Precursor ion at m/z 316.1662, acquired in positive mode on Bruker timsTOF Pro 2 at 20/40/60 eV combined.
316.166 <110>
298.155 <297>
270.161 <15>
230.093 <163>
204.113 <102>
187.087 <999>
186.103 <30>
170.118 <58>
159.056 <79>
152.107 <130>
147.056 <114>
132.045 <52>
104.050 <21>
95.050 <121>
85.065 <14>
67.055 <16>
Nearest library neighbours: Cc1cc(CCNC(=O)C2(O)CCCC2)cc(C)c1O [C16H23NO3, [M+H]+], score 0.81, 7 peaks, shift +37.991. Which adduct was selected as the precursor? [M+H]+. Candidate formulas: C8H23FN7O3P (+1.7 ppm), C17H21N3O3 (+2.0 ppm), C15H18FN7 (-5.9 ppm); 34 CHNOPSFCl formulas within 10 ppm. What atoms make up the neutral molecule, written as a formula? C17H21N3O3. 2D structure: c1nn(CC(C)NC(=O)C2(O)CCCC2)c(=O)c2ccccc12.
